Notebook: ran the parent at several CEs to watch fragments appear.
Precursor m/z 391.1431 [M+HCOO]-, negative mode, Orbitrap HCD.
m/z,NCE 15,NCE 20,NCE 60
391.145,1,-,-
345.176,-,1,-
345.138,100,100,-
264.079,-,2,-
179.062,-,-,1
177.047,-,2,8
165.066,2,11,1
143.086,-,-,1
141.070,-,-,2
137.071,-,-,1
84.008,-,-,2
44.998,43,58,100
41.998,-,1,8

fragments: 345.138 C19H22ClN2O2-; 165.066 C8H9N2O2-
formula: C19H23ClN2O2
smiles: Cn1cccc1C(O)CNC(=O)C1(c2ccc(Cl)cc2)CCCC1
